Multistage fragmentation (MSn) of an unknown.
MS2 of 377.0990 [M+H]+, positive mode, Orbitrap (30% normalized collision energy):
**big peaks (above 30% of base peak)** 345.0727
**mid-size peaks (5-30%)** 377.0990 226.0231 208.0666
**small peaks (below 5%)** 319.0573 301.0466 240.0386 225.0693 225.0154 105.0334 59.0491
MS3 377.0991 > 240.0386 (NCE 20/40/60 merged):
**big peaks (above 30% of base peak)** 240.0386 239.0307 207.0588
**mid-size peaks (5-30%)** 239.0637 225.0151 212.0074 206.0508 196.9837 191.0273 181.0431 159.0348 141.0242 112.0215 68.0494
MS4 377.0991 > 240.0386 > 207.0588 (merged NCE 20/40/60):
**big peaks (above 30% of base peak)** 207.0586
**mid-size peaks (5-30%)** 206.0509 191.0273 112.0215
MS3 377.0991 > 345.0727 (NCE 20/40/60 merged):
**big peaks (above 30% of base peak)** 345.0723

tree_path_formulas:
C18H21N2O3S2+ -(C8H9O2)-> C10H12N2OS2+ -(HS)-> C10H11N2OS+
C18H21N2O3S2+ -(CH4O)-> C17H17N2O2S2+
- Suggest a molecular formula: C18H20N2O3S2
- Molecular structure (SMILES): COCCn1c(SCC(=O)c2ccccc2)nc2c(c1=O)SC(C)C2
